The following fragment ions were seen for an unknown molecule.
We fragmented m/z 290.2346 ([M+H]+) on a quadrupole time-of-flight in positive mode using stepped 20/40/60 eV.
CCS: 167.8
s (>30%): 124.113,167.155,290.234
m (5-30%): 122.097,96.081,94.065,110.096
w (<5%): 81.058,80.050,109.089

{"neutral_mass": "289.2266", "formula": "C16H27N5", "groups": "tertiary amine, piperidine, pyrrolidine", "smiles": "Cc1nnc(CN2CCC3(CCCN(C)C3)C2)n1C1CC1", "name": "2-[(4-cyclopropyl-5-methyl-4H-1,2,4-triazol-3-yl)methyl]-7-methyl-2,7-diazaspiro[4.5]decane"}
